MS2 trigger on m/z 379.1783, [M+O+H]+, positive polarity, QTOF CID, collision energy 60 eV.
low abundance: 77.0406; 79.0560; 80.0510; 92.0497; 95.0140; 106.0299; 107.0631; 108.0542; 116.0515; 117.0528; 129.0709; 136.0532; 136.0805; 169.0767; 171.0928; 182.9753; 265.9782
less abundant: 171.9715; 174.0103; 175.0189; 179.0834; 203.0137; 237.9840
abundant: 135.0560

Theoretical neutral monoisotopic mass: 362.1743
Calculated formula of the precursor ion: C21H23N4O3+
What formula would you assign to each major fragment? 179.0834 C9H11N2O2+, 169.0767 C11H9N2+, 135.0560 C7H7N2O+, 106.0299 C6H4NO+, 80.0510 C5H6N+
Which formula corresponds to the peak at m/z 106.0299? C6H4NO+
What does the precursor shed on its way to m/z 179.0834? C12H12N2O
Diagnostic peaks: 77.0406 = phenyl
Best-fit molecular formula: C21H22N4O2
Rings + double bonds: 13
Notes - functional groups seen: amide; nitrile; benzene ring; pyrazole
Candidate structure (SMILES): CC1Cc2c(C(=O)N3CC=C(c4ccc(C#N)cc4)CC3)n[nH]c2C(C)O1
